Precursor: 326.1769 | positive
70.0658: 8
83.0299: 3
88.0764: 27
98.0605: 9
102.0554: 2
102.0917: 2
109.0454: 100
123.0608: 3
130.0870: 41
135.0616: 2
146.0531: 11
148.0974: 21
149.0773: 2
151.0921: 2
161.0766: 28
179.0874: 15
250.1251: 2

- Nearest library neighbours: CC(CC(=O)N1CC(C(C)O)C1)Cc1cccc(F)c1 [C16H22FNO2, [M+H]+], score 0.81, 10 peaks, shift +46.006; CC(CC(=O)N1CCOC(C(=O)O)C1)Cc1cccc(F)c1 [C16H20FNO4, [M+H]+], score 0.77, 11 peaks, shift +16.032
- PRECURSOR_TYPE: [M+H]+
- neutral_monoisotopic_mass: 325.1689
- What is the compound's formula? C17H24FNO4
- Fragment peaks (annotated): 161.0766 C11H10F+, 148.0974 C6H14NO3+, 130.0870 C6H12NO2+, 109.0454 C7H6F+, 88.0764 C4H10NO+
- Annotated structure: COC(=O)C(C(C)O)N(C)C(=O)CC(C)Cc1cccc(F)c1
- MS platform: Bruker timsTOF Pro 2
- CE: 40 eV
- Collision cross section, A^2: 172.8
